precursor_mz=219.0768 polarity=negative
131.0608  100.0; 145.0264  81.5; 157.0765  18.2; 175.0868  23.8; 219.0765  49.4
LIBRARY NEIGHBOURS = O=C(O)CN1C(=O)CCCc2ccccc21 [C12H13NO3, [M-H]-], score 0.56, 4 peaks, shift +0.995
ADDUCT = [M-H]-
CANDIDATE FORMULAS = C6H13ClN6O (+0.6 ppm), C6H12F4N2O2 (+2.7 ppm), C11H12N2O3 (-3.3 ppm), C11H15ClF2 (+4.7 ppm); 5 CHNOPSFCl formulas within 5 ppm
FORMULA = C11H12N2O3
SMILES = n1(CCO)c(C)nc2cc(C(=O)O)ccc21
INSTRUMENT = Orbitrap ID-X
COLLISION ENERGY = NCE 30
